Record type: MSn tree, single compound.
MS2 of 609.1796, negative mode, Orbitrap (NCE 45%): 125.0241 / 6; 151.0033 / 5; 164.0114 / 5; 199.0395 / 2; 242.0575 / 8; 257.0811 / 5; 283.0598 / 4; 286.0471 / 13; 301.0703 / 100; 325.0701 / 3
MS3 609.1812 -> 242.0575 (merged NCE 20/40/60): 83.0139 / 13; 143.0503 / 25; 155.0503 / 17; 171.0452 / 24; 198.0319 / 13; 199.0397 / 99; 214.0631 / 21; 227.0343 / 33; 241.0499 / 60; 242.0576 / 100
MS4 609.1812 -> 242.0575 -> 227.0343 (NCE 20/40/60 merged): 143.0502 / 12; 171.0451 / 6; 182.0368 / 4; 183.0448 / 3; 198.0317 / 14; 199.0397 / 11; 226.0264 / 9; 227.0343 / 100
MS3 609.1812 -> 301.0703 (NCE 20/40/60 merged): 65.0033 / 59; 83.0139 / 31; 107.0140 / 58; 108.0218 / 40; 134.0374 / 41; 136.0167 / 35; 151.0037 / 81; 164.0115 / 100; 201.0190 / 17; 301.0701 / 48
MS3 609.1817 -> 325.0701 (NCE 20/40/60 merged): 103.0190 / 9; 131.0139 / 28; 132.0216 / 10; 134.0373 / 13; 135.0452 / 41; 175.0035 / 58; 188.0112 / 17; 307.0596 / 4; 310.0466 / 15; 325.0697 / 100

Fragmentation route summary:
C28H33O15- -(C14H23O11)-> C14H10O4- -(CH3)-> C13H7O4-
C28H33O15- -(C12H20O9)-> C16H13O6-
C28H33O15- -(C10H20O9)-> C18H13O6-
Ion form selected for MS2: [M-H]-. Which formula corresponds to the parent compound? C28H34O15. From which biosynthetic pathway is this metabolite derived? Shikimates and Phenylpropanoids / Flavonoids. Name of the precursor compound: hesperidin. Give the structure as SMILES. COc1ccc(C2CC(=O)c3c(O)cc(OC4OC(COC5OC(C)C(O)C(O)C5O)C(O)C(O)C4O)cc3O2)cc1O.
